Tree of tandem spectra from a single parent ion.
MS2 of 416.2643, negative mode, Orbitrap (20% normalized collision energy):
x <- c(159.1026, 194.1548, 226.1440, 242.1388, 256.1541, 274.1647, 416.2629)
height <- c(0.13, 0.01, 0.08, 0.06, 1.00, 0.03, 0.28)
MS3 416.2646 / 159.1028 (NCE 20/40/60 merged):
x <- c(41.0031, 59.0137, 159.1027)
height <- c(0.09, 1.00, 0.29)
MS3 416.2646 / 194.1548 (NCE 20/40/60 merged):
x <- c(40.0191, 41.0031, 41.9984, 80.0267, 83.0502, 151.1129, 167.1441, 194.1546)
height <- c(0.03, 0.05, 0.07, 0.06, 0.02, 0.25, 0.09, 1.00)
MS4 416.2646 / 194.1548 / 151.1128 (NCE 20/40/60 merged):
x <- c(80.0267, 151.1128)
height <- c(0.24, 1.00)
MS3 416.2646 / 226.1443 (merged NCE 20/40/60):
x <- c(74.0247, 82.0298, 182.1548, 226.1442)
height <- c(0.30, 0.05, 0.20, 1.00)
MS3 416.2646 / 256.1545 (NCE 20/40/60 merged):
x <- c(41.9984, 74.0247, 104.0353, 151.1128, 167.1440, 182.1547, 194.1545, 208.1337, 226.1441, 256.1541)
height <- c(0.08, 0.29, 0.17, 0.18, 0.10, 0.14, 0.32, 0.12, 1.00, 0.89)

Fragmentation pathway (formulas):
C21H38NO7-, minus C13H23NO4 gives C8H15O3-
C21H38NO7-, minus C9H18O6 gives C12H20NO-, minus C2H5N gives C10H15O-
C21H38NO7-, minus C9H18O4 gives C12H20NO3-
C21H38NO7-, minus C8H16O3 gives C13H22NO4-
adduct	[M-H]-
formula	C21H39NO7
class	Carboxylic acids and derivatives / Amino acids, peptides, and analogues
smiles	CC(C)CCCCC(CC(=O)NC(CO)C(=O)O)OC(=O)CC(O)CCC(C)C
